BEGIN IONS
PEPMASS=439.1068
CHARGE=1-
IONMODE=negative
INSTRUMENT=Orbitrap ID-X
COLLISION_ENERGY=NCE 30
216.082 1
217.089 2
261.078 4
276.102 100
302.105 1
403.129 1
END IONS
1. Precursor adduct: [M-H]-
2. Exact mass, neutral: 440.1139
3. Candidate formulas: C23H21ClN2O5 (+0.4 ppm), C12H26ClFN4O8S (-0.7 ppm), C16H26ClF5N2S2 (-1.2 ppm), C16H23ClF6N2OS (+3.9 ppm), C14H26ClN6O4PS (-4.9 ppm); 148 CHNOPSFCl formulas within 5 ppm
4. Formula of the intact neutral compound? C23H21ClN2O5
5. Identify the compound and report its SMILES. COC(=O)c1ccc(C2c3[nH]c4ccccc4c3CC(C(=O)OC)N2C(=O)CCl)cc1
6. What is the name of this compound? RSL3
